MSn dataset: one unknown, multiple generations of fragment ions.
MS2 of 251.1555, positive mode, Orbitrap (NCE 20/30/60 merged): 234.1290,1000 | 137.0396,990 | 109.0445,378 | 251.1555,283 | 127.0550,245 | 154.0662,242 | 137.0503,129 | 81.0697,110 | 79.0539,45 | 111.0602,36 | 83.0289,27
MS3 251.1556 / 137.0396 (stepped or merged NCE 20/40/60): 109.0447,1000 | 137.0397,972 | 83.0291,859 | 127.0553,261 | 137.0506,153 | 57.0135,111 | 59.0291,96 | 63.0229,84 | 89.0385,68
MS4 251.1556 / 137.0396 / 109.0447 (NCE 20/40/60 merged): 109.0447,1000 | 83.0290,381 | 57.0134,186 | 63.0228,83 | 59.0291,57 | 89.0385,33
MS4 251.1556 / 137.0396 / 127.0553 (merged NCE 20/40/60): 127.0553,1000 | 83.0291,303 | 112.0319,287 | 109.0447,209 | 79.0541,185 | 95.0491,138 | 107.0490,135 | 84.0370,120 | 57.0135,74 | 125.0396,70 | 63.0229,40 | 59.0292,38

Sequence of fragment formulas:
C14H20FN2O+, minus C6H14N2 gives C8H6FO+, minus CO gives C7H6F+
{"adduct": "[M+H]+", "formula": "C14H19FN2O", "smiles": "Fc1cc(C)cc(C(=O)NC2CCCC2CN)c1"}
